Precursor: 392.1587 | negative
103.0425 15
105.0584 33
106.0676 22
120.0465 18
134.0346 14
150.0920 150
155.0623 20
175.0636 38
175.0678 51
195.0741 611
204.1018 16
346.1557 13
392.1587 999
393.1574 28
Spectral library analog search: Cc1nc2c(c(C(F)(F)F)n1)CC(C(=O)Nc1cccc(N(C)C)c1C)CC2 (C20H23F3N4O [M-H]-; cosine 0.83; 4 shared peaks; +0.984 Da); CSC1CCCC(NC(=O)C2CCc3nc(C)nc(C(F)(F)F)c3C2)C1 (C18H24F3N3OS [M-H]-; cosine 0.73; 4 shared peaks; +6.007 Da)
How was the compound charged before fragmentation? [M-H]-
Formula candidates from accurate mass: C20H22F3N3O2 (-1.1 ppm), C18H21F6N3 (+5.1 ppm), C17H24ClN7O2 (-5.1 ppm); 97 CHNOPSFCl formulas within 10 ppm
Q: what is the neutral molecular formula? C20H22F3N3O2
Best-matching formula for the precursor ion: C20H21F3N3O2-
Main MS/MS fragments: 195.0741 C10H9F2N2-; 175.0678 C10H8FN2-; 175.0636 C10H9NO2-; 150.0920 C9H12NO-; 105.0584 C7H7N-
Give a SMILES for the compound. CCOCc1cccc(NC(=O)C2CCc3nc(C)nc(C(F)(F)F)c3C2)c1
Which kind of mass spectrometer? Bruker timsTOF Pro 2
Energy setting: 20/40/60 eV combined
CCS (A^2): 211.1
